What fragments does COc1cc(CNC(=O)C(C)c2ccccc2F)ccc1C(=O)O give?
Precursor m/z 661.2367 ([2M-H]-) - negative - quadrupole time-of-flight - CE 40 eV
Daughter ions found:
BIG PEAKS, > 30 % | 266.119
MID-SIZE PEAKS, 5–30 % | 145.055
SMALL PEAKS, ≤ 5 % | 123.061; 145.050; 146.062
